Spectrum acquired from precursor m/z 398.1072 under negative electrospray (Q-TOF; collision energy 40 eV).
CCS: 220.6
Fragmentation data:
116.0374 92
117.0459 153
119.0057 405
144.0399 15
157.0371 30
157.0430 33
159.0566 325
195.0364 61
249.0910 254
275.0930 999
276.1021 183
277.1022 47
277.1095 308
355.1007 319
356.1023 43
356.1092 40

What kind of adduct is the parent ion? [M-H]-
Best-fit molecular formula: C19H15F2N5O3
Translate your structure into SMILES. NC(=O)N1CCc2ccc(NC(=O)c3ccc(-c4noc(C(F)F)n4)cc3)cc21
Compound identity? 6-{4-[5-(difluoromethyl)-1,2,4-oxadiazol-3-yl]benzamido}-2,3-dihydro-1H-indole-1-carboxamide
